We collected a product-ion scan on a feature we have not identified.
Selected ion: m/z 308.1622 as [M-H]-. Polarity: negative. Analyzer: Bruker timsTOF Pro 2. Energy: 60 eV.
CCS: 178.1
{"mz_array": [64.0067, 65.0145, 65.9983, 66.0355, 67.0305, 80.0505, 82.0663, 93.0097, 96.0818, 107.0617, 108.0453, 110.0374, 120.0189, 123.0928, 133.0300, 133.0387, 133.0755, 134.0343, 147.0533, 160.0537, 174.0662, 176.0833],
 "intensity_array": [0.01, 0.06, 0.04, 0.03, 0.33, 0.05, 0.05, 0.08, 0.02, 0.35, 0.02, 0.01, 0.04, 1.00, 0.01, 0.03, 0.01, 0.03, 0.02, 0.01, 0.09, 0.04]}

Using [M-H]-, the arithmetic 308.1622 + 1.0073 gives 309.1695 Da for M.
10 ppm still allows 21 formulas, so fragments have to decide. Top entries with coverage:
C15H23N3O4 +2.0 ppm, 100%
C13H20FN7O -6.0 ppm, 100%
C15H24ClN5 -8.2 ppm, 99%
Coverage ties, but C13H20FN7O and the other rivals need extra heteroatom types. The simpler C15H23N3O4 is right (+2.0 ppm; RDBE 6).
Main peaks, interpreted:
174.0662 C9H8N3O-, loss of C6H14O3
123.0928 C7H11N2-, loss of C8H11NO4
107.0617 C6H7N2-, loss of C9H15NO4
93.0097 C4HN2O-, loss of C11H21NO3
82.0663 C5H8N-, loss of C10H14N2O4
80.0505 C5H6N-, loss of C10H16N2O4
67.0305 C3H3N2-, loss of C12H19NO4
65.9983 C3NO-, loss of C12H22N2O3
65.0145 C3HN2-, loss of C12H21NO4
Annotation: COC1CC(CC(=O)O)N(C(=O)c2cnn(C(C)(C)C)c2)C1, C15H23N3O4
